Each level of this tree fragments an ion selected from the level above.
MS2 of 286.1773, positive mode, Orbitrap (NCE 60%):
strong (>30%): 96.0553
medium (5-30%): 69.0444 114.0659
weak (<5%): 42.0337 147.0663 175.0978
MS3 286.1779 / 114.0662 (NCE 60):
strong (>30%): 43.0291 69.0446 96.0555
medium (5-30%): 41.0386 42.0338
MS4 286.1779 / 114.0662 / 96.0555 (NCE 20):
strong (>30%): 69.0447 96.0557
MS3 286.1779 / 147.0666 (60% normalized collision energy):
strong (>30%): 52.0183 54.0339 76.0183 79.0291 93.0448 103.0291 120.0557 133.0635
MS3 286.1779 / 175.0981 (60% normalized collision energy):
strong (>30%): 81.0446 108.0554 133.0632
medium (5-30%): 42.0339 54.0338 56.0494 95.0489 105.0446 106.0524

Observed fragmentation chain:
C14H20N7+, minus C7H13N3 gives C7H7N4+
C14H20N7+, minus C5H9N3 gives C9H11N4+
{"adduct": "[M+H]+", "formula": "C14H19N7", "smiles": "Cn1ncc(CNc2nccn3nc(C(C)(C)C)cc23)n1"}
